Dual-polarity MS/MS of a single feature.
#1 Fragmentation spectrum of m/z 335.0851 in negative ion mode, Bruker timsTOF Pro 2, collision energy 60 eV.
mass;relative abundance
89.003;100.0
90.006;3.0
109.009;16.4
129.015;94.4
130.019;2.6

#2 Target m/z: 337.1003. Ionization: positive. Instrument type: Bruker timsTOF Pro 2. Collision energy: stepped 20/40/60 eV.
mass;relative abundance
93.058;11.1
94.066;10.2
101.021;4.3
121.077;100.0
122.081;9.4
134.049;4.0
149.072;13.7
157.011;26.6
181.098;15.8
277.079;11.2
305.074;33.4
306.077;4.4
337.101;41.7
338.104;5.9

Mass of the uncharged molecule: 336.0924 from 335.0851 as [M-H]-; 336.0930 from 337.1003 as [M+H]+.
{"formula": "C16H14F2N2O4", "fragments": "from the [M-H]- precursor, 129.015 C6H3F2O-, 109.009 C6H2FO-, 89.003 C6HO-", "smiles": "COC(=O)N(C)c1ccc(NC(=O)c2c(O)cc(F)cc2F)cc1"}
